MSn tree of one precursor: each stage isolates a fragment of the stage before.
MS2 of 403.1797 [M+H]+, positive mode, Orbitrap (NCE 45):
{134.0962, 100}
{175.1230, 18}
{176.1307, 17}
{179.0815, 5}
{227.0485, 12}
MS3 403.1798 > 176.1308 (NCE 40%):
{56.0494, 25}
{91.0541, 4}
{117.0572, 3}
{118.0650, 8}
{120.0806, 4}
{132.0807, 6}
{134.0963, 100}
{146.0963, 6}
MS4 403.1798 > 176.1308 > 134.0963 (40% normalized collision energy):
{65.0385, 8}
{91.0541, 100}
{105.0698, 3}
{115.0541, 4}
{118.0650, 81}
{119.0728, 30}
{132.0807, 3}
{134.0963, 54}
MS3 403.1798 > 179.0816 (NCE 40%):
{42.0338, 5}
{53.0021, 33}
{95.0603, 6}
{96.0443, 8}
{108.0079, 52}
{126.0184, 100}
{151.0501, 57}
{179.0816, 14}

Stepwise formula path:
C20H27N4O3S+ -(C9H11N2O3S)-> C11H16N2+ -(C2H4N)-> C9H12N+
Composition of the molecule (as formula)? C20H26N4O3S
Putative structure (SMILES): Cc1ccccc1N1CCN(S(=O)(=O)c2cc3n(c2)CCCN(C)C3=O)CC1
Identity: 2-METHYL-8-{[4-(2-METHYLPHENYL)PIPERAZIN-1-YL]SULFONYL}-1H,2H,3H,4H,5H-PYRROLO[1,2-A][1,4]DIAZEPIN-1-ONE
